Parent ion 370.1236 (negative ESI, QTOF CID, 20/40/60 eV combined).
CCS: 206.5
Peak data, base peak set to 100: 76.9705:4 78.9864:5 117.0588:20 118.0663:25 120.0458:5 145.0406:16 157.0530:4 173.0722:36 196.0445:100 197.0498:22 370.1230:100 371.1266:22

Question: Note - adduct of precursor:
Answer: [M-H]-
Question: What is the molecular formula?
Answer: C19H21N3O3S
Question: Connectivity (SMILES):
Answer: CC(Nc1ccc2oc(C3CC3)nc2c1)c1ccc(NS(C)(=O)=O)cc1
